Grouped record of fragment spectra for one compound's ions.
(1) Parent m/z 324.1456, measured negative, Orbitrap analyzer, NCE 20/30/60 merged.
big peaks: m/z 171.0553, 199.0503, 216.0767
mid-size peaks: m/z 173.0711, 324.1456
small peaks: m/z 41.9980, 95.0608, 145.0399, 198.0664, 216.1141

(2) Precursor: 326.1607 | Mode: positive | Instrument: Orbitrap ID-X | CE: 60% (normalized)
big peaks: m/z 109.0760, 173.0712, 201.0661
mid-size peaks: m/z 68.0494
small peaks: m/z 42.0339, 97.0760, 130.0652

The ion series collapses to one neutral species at 325.1529 from 324.1456 as [M-H]-, 325.1534 from 326.1607 as [M+H]+.
1. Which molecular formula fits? C17H19N5O2
2. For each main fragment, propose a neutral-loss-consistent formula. from the [M+H]+ precursor, 201.0661 C11H9N2O2+; 173.0712 C10H9N2O+; 109.0760 C6H9N2+; 68.0494 C4H6N+
3. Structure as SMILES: Cc1n[nH]c(C)c1CNC(=O)CCc1nc(=O)c2ccccc2[nH]1
